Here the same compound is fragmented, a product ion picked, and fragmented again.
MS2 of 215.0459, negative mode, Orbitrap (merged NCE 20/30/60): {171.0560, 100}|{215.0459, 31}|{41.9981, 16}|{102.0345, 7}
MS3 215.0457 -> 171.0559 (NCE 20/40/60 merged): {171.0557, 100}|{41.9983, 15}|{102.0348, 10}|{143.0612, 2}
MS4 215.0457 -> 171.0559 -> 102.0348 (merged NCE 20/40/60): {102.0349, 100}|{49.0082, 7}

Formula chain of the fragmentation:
C11H7N2O3- -(CO2)-> C10H7N2O-
Adduct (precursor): [M-H]-
State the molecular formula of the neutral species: C11H8N2O3
Can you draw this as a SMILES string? O=c1[nH]c(-c2cccnc2)ccc1C(=O)O
